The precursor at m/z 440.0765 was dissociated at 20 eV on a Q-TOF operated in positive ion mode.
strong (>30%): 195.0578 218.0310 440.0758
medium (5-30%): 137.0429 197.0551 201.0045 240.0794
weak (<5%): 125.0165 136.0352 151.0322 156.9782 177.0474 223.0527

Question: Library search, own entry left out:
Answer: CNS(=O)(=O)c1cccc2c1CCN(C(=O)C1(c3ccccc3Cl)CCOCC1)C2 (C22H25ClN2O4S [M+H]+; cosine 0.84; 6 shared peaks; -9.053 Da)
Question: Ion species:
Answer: [M+H]+
Question: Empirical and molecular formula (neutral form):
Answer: C20H22ClNO4S2
Question: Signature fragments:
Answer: 125.0165 = chlorobenzyl
Question: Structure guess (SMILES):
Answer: CC1CC(NC(=O)C2(c3ccccc3Cl)CCOCC2)c2ccsc2S1(=O)=O
